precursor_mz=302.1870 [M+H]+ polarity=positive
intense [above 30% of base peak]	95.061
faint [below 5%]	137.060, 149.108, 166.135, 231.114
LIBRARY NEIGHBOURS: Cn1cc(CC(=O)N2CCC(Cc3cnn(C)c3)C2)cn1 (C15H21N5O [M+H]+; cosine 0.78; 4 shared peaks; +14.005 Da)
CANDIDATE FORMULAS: C14H24FN3O3 (-1.5 ppm), C17H23N3O2 (+2.3 ppm), C11H25F2N3O4 (-5.3 ppm); 15 CHNOPSFCl formulas within 10 ppm
FORMULA: C17H23N3O2
FRAGMENTS: 137.060 C8H9O2+, 95.061 C5H7N2+
SMILES: COc1ccc2c(c1)OC(C)(C)CN(Cc1cn(C)cn1)C2
INSTRUMENT: Bruker timsTOF Pro 2
COLLISION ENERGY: 40 eV
CCS: 171.5
